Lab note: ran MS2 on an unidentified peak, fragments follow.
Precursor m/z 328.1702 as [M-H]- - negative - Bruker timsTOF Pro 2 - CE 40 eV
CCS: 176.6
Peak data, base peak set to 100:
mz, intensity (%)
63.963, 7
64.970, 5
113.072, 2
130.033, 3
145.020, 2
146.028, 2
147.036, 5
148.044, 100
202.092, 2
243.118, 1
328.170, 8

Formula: C15H27N3O3S
Smiles: N1(CC(=O)NC2CC2)CCCC(S(=O)(=O)NC2CCCC2)C1
